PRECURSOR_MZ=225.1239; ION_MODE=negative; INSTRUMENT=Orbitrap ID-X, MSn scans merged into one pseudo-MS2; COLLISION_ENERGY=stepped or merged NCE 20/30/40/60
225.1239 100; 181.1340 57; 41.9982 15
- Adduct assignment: [M-H]-
- Molecule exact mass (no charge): 226.1317
- Candidate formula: C11H18N2O3
- Signature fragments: 41.9982 = cyanate
- Suggested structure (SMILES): O=C(O)C1CCCN(C(=O)N2CCCC2)C1
- Identified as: 1-(pyrrolidine-1-carbonyl)piperidine-3-carboxylic acid
